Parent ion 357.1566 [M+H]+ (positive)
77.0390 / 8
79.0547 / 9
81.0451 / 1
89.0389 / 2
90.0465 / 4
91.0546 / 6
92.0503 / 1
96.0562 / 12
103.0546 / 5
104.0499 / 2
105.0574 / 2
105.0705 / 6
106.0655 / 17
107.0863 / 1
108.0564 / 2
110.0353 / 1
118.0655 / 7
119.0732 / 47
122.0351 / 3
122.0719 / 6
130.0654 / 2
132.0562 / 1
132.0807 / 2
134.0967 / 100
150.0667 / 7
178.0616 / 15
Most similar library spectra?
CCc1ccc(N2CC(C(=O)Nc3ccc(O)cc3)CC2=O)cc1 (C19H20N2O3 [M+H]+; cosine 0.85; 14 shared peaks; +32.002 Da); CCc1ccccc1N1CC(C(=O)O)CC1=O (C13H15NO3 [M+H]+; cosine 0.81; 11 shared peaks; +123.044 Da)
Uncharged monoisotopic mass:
356.1485
Suggest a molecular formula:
C18H20N4O4
Any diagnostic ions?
91.0546 = benzyl/tropylium, 77.0390 = phenyl
Annotated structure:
CCc1ccc(N2CC(C(=O)Nc3ccn(CC(=O)O)n3)CC2=O)cc1
Instrument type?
Bruker timsTOF Pro 2
Collision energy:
60 eV
Collision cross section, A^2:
188.3
